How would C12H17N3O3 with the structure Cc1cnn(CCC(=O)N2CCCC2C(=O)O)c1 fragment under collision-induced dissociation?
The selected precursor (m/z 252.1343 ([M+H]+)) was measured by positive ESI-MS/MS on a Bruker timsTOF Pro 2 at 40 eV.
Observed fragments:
Strong (> 30 %): 70.066 [C4H8N+] 83.061 [C4H7N2+] | Medium (5–30 %): 114.055 [C5H8NO2+] 116.071 [C5H10NO2+] 124.076 [C7H10NO+] 137.072 [C7H9N2O+] 170.082 [C8H12NO3+] | Weak (≤ 5 %): 95.061 [C5H7N2+]
CCS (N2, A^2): 154.8
